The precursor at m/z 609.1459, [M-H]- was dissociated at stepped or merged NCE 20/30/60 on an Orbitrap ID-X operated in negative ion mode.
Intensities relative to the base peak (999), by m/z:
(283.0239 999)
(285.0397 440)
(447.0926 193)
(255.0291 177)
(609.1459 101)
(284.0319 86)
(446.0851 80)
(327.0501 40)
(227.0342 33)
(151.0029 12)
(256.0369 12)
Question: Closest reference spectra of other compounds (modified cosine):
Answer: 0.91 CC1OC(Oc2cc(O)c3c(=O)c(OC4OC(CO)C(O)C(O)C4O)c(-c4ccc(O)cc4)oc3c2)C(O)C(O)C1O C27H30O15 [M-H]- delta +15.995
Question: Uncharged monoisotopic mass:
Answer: 610.1534
Question: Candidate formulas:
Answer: C27H30O16 (-0.3 ppm), C32H32ClFN2O3S2 (+0.8 ppm), C31H30O11S (+3.8 ppm); 502 CHNOPSFCl formulas within 5 ppm
Question: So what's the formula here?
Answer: C27H30O16
Question: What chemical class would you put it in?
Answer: Flavonoids
Question: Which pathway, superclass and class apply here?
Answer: Shikimates and Phenylpropanoids; Flavonoids; Flavonols
Question: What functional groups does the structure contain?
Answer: phenol, alcohol, glycoside, benzene ring
Question: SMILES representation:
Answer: O=c1c(OC2OC(CO)C(O)C(O)C2O)c(-c2ccc(O)cc2)oc2cc(OC3OC(CO)C(O)C(O)C3O)cc(O)c12
Question: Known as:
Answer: Kaempferol 3,7-diglucoside
Question: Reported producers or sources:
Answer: Vicia faba, Trigonella foenum-graecum, Wisteria floribunda and 11 more
